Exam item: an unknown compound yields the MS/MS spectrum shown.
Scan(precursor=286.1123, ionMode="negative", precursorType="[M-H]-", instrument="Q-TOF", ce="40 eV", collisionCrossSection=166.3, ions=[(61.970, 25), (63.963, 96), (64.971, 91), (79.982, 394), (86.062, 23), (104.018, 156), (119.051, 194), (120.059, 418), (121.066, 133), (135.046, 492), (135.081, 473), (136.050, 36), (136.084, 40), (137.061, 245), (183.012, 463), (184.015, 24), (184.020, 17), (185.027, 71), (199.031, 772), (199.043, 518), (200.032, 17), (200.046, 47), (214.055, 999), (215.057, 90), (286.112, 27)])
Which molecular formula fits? C13H21NO4S
SMILES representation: CCC(CO)NS(=O)(=O)c1cc(OC)c(C)cc1C
